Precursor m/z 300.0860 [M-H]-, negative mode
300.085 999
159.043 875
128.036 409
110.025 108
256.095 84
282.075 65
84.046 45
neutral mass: 301.0926
formula: C14H14F3NO3
precursor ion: C14H13F3NO3-
fragments: 282.075 C14H11F3NO2-; 256.095 C13H13F3NO-; 159.043 C8H6F3-; 128.036 C5H6NO3-; 110.025 C5H4NO2-; 84.046 C4H6NO-
smiles: FC(F)(F)c1ccc(CCNC(=O)C2CC2C(=O)O)cc1
name: 2-({2-[4-(trifluoromethyl)phenyl]ethyl}carbamoyl)cyclopropane-1-carboxylic acid
instrument: Bruker timsTOF Pro 2
collision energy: 20 eV
ccs: 166.1
